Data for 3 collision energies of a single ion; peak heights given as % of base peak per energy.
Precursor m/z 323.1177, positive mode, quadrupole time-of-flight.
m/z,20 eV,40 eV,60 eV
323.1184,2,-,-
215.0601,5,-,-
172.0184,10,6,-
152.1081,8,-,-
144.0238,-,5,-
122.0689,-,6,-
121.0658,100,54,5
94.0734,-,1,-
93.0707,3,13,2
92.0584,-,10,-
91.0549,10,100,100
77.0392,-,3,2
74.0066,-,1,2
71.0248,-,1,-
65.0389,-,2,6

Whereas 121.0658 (C8H9O+) is the most intense fragment under gentle conditions, 91.0549 (C7H7+) prevails under harsh ones.
- Precursor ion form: [M+H]+
- Assign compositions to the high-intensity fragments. 121.0658 C8H9O+, 93.0707 C7H9+, 91.0549 C7H7+
- From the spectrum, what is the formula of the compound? C14H18N4O3S
- Any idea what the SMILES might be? COc1ccccc1CN(C)C(=O)CSc1n[nH]c(=O)n1C
